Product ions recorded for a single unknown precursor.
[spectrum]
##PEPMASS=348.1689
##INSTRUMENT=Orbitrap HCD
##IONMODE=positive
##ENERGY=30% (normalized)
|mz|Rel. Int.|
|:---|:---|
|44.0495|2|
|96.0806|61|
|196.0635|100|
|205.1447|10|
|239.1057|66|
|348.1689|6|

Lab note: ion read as [M+H]+, so M = 348.1689 - 1.0073 = 347.1616 Da.
Q: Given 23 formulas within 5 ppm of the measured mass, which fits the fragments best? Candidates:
C14H18FN9O -0.6 ppm, 100%
C16H22ClN7 -2.6 ppm, 100%
C13H25N5O4S -3.2 ppm, 100%
Tied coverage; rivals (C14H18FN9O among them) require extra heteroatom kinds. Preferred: C16H22ClN7, -2.6 ppm, RDBE 9.
Fragment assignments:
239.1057 C11H16ClN4+, loss of C5H7N3
205.1447 C11H17N4+, loss of C5H6ClN3
196.0635 C9H11ClN3+, loss of C7H12N4
96.0806 C6H10N+, loss of C10H13ClN6
Formula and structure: C16H22ClN7; CN(c1ncc(Cl)cn1)C1CCN(Cc2nnc3n2CCC3)CC1
